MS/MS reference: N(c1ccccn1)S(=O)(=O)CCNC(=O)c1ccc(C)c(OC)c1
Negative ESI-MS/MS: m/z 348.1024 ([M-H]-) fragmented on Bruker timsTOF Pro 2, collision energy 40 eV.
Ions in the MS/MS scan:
- M (5–30 %): 171.0238	76.9701
- S (> 30 %): 93.0456
CCS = 180.8
